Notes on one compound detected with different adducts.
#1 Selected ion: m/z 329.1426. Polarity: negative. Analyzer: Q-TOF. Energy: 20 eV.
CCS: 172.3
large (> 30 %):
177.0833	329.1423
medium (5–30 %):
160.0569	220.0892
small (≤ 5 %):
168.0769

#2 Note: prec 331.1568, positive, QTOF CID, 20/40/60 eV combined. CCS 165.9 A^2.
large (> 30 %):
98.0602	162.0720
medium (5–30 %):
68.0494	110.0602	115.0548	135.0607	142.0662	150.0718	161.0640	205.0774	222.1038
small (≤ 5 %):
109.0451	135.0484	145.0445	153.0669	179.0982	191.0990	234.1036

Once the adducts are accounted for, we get 330.1499 from 329.1426 as [M-H]-, 330.1495 from 331.1568 as [M+H]+.
FORMULA: C17H19FN4O2
FRAGMENTS: from the [M+H]+ precursor, 205.0774 C11H10FN2O+; 162.0720 C10H9FN+; 150.0718 C9H9FN+; 110.0602 C6H8NO+; 98.0602 C5H8NO+
SMILES: Cc1noc(C)c1CNC(=O)NCCc1c[nH]c2cc(F)ccc12
